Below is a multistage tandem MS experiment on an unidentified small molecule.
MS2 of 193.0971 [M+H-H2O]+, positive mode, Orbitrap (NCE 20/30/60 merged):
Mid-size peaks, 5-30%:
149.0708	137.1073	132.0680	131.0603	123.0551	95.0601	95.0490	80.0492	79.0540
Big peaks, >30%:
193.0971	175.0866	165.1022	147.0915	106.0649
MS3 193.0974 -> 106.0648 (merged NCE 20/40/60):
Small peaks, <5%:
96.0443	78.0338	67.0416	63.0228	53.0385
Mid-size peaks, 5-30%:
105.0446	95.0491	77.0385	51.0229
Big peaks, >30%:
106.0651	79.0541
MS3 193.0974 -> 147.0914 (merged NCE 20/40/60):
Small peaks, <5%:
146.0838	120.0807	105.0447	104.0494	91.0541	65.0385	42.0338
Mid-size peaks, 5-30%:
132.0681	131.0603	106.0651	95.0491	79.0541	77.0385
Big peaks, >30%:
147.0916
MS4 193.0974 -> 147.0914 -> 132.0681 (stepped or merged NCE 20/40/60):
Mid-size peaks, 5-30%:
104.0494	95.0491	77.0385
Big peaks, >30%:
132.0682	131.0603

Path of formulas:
C10H13N2O2+ -(C3H5NO2)-> C7H8N+
C10H13N2O2+ -(CH2O2)-> C9H11N2+ -(CH3)-> C8H8N2+
Neutral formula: C10H14N2O3
Q: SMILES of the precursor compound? Cn1cc(C(=O)O)c(C2CCOCC2)n1
